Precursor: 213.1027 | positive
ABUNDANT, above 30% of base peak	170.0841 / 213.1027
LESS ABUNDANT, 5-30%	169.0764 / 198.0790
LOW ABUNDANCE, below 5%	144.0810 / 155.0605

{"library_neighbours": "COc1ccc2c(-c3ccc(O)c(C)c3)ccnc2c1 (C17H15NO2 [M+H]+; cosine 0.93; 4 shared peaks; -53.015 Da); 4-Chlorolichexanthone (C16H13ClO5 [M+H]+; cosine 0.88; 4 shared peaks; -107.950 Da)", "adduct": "[M+H]+", "formula": "C13H12N2O", "fragments": "198.0790 C12H10N2O+, 170.0841 C11H10N2+, 169.0764 C11H9N2+", "smiles": "O(C)c1ccc2c(c1)[nH]c1c(C)nccc12", "name": "Harmine", "reported_from": "Peganum harmala, Passiflora incarnata, Peganum nigellastrum, Banisteriopsis caapi and others", "instrument": "Orbitrap ID-X", "collision_energy": "NCE 20/60 merged"}
